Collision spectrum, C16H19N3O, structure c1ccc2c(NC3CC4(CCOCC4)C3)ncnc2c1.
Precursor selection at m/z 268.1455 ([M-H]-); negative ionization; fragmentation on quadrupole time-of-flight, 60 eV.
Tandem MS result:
strong (>30%): 143.062 144.058
medium (5-30%): 117.046 168.057
weak (<5%): 170.072 155.048 102.034
Ion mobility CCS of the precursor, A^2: 168.9
